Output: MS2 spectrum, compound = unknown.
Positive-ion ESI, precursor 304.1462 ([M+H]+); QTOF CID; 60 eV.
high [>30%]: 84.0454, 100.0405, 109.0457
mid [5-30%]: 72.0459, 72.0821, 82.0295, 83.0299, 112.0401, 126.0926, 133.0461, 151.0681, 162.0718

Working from [M+H]+: M = 304.1462 - 1.0073 = 303.1389 Da.
Mass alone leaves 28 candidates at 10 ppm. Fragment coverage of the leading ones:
C13H19F2N3O3 -1.7 ppm, 93%
C16H18FN3O2 +2.0 ppm, 100%
C14H23FNO3P -3.4 ppm, 93%
C15H23ClFNO2 -4.0 ppm, 93%
Top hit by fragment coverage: C16H18FN3O2 [+2.0 ppm, RDBE 9]
Formulas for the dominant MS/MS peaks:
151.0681 C8H8FN2+, loss of C8H11NO2
126.0926 C7H12NO+, loss of C9H7FN2O
109.0457 C7H6F+, loss of C9H13N3O2; fluorobenzyl
84.0454 C4H6NO+, loss of C12H13FN2O
72.0821 C4H10N+, loss of C12H9FN2O2
72.0459 C3H6NO+, loss of C13H13FN2O
Fragment-to-structure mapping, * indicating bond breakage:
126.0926 *CCC(=O)N1CC(C)C1
109.0457 *c1ccc(F)c(C)c1
84.0454 *C(=O)N1CC(*)C1
72.0821 *N1CC(C)C1
Formula C16H18FN3O2 - structure Cc1cc(-c2noc(CCC(=O)N3CC(C)C3)n2)ccc1F.
